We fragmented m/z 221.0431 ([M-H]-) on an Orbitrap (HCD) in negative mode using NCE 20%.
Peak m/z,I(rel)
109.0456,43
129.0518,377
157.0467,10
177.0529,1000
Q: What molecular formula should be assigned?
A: C9H9F3O3
Q: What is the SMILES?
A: CC(C)c1occ(C(F)(F)F)c1C(=O)O
